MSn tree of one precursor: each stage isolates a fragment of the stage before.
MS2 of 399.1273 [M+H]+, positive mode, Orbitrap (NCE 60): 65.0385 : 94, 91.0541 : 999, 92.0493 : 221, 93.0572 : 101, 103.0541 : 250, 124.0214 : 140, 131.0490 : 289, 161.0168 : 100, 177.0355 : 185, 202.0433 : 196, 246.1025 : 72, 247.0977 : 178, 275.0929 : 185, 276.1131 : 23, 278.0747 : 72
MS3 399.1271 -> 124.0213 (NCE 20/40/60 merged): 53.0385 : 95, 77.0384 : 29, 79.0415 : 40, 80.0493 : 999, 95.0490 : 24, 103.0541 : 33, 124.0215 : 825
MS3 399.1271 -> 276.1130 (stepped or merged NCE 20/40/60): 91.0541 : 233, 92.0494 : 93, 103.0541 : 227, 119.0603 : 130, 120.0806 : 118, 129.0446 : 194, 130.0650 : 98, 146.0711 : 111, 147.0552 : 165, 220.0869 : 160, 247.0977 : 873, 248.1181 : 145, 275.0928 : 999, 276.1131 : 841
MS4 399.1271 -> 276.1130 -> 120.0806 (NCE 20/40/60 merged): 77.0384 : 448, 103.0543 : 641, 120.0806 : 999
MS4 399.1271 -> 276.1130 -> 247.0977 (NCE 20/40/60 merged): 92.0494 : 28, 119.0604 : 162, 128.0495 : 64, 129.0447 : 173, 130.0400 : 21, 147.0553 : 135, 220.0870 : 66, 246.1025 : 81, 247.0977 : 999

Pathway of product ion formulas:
C23H19N4OS+ -(C17H13N3O)-> C6H6NS+
C23H19N4OS+ -(C6H5NS)-> C17H14N3O+ -(C9H4N2O)-> C8H10N+
C23H19N4OS+ -(C6H5NS)-> C17H14N3O+ -(HN2)-> C17H13NO+
formula	C23H18N4OS
smiles	O=C1C(Cc2ccccc2)N=C2c3ccccc3N=C(SCc3ccncc3)N12
